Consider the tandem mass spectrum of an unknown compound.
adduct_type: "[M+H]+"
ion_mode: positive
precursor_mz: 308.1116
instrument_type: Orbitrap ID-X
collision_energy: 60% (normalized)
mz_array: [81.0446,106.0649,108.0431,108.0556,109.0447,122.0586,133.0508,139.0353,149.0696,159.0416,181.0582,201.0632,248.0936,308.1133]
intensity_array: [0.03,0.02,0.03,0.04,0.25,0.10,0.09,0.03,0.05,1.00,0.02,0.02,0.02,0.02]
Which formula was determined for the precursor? C14H13F3N5+. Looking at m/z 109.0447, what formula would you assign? C7H6F+. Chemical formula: C14H12F3N5. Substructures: aniline nitrogen; benzene ring; pyrimidine; trifluoromethyl. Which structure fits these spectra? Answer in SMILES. Cc1cc(NCc2ccc(C(F)(F)F)cc2)n2ncnc2n1.
